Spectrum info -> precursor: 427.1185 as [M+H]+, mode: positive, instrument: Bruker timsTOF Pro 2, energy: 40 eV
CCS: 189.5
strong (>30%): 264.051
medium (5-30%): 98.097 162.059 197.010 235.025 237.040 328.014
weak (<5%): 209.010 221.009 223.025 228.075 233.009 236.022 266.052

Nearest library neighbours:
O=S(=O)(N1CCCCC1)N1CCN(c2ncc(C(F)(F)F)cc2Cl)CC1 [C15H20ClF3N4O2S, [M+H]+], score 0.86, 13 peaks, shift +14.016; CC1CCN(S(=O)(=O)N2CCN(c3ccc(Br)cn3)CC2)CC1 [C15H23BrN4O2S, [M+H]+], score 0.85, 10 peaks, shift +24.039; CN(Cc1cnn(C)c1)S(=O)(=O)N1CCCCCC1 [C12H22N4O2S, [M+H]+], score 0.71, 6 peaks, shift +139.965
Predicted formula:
C16H22ClF3N4O2S
Annotated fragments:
328.014 C10H10ClF3N3O2S+, 264.051 C10H10ClF3N3+, 237.040 C9H9ClF3N2+, 228.075 C10H9F3N3+, 221.009 C8H5ClF3N2+, 162.059 C6H12NO2S+, 98.097 C6H12N+
Rings/DBs:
6
Functional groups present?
sulfonamide; pyridine; piperazine; trifluoromethyl; aryl chloride
Suggested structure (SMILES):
O=S(=O)(N1CCCCCC1)N1CCN(c2ncc(C(F)(F)F)cc2Cl)CC1
